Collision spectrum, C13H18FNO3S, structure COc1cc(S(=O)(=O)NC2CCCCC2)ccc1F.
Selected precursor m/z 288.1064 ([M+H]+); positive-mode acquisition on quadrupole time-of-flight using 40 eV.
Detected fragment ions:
69.0694:11 76.0305:21 83.0291:7 91.0531:6 95.0284:7 96.0368:5 101.0960:61 104.0469:4 105.0561:7 110.0407:4 123.0477:100 126.0349:4 138.0363:45 151.0922:5 152.0506:18 153.0566:10
